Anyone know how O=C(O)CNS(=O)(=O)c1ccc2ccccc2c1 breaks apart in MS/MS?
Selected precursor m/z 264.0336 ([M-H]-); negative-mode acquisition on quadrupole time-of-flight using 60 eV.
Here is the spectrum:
#mz  norm. int.
63.9611  11
127.0546  43
142.0624  12
142.0663  54
143.0505  100
CCS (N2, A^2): 158.6
